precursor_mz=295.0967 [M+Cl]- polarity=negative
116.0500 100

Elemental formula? C13H16N4O2. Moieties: amide, alcohol, benzene ring. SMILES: CC(O)CNC(=O)Cn1cc(-c2ccccc2)nn1. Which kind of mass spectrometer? Orbitrap ID-X. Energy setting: NCE 60%.
